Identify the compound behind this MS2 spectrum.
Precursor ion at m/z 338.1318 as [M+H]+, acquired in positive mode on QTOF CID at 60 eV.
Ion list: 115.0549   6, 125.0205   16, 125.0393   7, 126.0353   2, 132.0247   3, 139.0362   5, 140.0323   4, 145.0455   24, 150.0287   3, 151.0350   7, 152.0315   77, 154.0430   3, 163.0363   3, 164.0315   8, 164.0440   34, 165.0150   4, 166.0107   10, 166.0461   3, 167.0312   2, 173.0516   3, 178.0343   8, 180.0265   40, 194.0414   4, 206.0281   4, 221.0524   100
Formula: C16H17F2N3O3. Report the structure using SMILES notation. COC(=O)CCCNC(=O)c1cn(C)nc1-c1ccc(F)cc1F.
